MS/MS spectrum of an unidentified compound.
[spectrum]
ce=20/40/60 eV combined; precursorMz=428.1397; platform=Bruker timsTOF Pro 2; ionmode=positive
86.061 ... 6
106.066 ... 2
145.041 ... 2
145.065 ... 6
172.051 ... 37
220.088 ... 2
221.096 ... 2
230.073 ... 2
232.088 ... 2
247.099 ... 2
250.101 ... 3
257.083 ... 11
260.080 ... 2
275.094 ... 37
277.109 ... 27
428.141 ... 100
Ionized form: [M+H]+. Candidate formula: C20H21N5O4S. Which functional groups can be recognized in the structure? amide, sulfonamide, benzene ring, pyridine, morpholine, pyrazole. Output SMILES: Cc1ccc(NC(=O)c2cnn(-c3cccnc3)c2)cc1S(=O)(=O)N1CCOCC1.
